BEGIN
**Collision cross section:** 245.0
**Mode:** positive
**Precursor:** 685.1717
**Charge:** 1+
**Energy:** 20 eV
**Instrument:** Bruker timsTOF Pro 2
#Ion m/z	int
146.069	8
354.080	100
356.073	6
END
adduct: [2M+Na]+
formula: C15H14FN5OS
precursor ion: C30H28F2N10NaO2S2+
smiles: Cc1cc2sc(NC(=O)N(C)Cc3cnccn3)nc2cc1F
name: 3-(5-fluoro-6-methyl-1,3-benzothiazol-2-yl)-1-methyl-1-[(pyrazin-2-yl)methyl]urea
